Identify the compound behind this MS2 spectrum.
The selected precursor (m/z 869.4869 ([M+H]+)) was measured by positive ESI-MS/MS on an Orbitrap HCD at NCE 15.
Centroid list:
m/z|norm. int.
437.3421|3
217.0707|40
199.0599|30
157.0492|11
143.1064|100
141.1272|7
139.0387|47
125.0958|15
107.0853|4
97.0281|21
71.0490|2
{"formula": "C45H72O16", "groups": "ester, alcohol, glycoside, steroid-type tetracycle", "name": "Isoastragaloside I", "smiles": "CC(=O)OC1COC(OC2CCC34CC35CCC3(C)C(C6(C)CCC(C(C)(C)O)O6)C(O)CC3(C)C5CC(OC3OC(CO)C(O)C(O)C3O)C4C2(C)C)C(OC(C)=O)C1O", "main_family": "Fabaceae"}
